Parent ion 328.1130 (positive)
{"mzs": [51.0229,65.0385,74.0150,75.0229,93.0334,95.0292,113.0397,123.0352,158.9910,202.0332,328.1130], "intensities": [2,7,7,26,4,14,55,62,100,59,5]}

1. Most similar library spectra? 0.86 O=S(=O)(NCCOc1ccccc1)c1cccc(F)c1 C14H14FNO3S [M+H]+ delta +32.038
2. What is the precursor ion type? [M+H]+
3. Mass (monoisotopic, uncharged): 327.1053
4. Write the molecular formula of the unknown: C14H18FN3O3S
5. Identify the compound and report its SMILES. CN(Cc1noc(C(C)(C)C)n1)S(=O)(=O)c1ccc(F)cc1
6. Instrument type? Orbitrap ID-X, MSn scans merged into one pseudo-MS2
7. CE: merged NCE 15/20/40/60
